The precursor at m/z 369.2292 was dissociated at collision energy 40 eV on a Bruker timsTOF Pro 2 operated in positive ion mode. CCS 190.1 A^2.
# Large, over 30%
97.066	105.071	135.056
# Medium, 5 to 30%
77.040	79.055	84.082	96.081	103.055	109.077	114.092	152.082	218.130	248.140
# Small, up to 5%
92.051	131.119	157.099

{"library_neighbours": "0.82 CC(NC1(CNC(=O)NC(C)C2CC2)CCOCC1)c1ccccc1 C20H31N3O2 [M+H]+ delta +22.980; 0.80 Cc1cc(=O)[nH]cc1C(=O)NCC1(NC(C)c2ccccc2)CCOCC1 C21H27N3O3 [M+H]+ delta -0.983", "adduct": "[M+H]+", "neutral_mass": "368.2212", "candidate_formulas": "C21H28N4O2 (+1.9 ppm), C17H36O6S (-3.6 ppm), C18H32N4O2S (-7.3 ppm), C11H32N10S2 (-9.1 ppm); 41 CHNOPSFCl formulas within 10 ppm", "formula": "C21H28N4O2", "fragments": "248.140 C13H18N3O2+, 218.130 C12H16N3O+, 135.056 C7H7N2O+, 114.092 C6H12NO+, 109.077 C6H9N2+, 105.071 C8H9+, 97.066 C6H9O+, 96.081 C6H10N+", "smiles": "CC(NC1(CNC(=O)NCc2cccnc2)CCOCC1)c1ccccc1"}
